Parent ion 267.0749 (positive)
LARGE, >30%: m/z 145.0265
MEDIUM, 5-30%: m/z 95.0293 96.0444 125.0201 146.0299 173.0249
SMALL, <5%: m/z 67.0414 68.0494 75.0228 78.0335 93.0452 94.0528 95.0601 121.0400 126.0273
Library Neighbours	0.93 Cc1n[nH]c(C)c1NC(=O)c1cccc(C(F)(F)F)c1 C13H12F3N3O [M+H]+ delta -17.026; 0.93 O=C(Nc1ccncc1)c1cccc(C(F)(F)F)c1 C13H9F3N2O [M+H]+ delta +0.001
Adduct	[M+H]+
Neutral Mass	266.0667
Formula	C13H9F3N2O
Fragments	145.0265 C7H4F3+, 125.0201 C7H3F2+, 95.0601 C5H7N2+
Groups	amide, benzene ring, pyridine, trifluoromethyl
Smiles	O=C(Nc1cccnc1)c1cccc(C(F)(F)F)c1
Instrument	Bruker timsTOF Pro 2
Collision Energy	60 eV
Ccs	161.9
